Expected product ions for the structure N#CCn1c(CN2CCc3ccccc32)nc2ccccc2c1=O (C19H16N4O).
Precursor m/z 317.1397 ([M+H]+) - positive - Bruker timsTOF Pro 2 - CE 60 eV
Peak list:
+ (up to 5%): 91.0544 [C7H7+]	90.0469 [C7H6+]	89.0389 [C7H5+]. ++ (5 to 30%): 115.0548 [C9H7+]	105.0704 [C8H9+]	130.0657 [C9H8N+]	77.0388 [C6H5+]	131.0728 [C9H9N+]	79.0544 [C6H7+]	103.0547 [C8H7+]. +++ (over 30%): 132.0816 [C9H10N+]	117.0580 [C8H7N+].
CCS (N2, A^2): 176.3
